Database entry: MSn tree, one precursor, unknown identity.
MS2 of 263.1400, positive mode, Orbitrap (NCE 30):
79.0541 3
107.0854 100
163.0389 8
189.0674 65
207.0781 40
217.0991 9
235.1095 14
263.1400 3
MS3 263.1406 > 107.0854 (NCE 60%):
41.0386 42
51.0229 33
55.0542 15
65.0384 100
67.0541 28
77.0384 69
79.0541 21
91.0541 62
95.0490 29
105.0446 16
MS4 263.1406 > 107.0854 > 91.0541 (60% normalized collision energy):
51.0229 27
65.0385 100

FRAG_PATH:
C12H24O4P+ -(C4H13O4P)-> C8H11+ -(CH4)-> C7H7+
1. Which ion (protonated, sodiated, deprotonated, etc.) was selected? [M+H]+
2. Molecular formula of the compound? C12H23O4P
3. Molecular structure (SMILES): CCOP(=O)(CC(=O)C1CCCCC1)OCC
4. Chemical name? Diethyl (2-cyclohexyl-2-oxoethyl)phosphonate
